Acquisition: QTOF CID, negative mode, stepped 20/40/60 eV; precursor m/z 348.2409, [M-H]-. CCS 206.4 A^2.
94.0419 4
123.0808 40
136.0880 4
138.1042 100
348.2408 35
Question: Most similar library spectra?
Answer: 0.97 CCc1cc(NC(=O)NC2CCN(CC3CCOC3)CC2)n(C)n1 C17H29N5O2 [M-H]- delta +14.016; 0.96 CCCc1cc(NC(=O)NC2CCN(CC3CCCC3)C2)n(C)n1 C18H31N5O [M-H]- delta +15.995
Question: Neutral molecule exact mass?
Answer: 349.2478
Question: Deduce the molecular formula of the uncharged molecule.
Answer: C18H31N5O2
Question: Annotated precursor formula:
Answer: C18H30N5O2-
Question: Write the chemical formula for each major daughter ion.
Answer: 138.1042 C7H12N3-; 136.0880 C7H10N3-; 123.0808 C8H11O-; 94.0419 C4H4N3-
Question: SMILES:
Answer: CCCc1cc(NC(=O)NC2CCN(CC3CCOC3)CC2)n(C)n1
